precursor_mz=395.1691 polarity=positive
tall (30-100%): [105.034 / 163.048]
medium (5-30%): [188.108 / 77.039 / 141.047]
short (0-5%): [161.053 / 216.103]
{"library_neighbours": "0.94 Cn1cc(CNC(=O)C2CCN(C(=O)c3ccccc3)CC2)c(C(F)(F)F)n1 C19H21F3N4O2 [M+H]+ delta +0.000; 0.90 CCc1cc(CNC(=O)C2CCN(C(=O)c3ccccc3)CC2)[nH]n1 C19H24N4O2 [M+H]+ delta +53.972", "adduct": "[M+H]+", "candidate_formulas": "C19H21F3N4O2 (+0.4 ppm), C17H23FN6O2S (+7.9 ppm), C15H28Cl2N6O2 (-8.3 ppm), C17H31Cl2F3O2 (-8.9 ppm); 121 CHNOPSFCl formulas within 10 ppm", "formula": "C19H21F3N4O2", "precursor_ion": "C19H22F3N4O2+", "diagnostic_ions": "105.034 = benzoyl, 77.039 = phenyl", "groups": "amide, benzene ring, piperidine, pyrazole, trifluoromethyl", "smiles": "Cn1cc(CNC(=O)C2CCCN(C(=O)c3ccccc3)C2)c(C(F)(F)F)n1", "instrument": "Bruker timsTOF Pro 2", "collision_energy": "40 eV", "ccs": "188.6"}
